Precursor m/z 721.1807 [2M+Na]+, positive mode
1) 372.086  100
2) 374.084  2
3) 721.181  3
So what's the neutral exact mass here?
349.0959
Predicted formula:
C15H18F3NO3S
MS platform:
Bruker timsTOF Pro 2
Which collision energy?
20 eV
CCS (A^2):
247.4
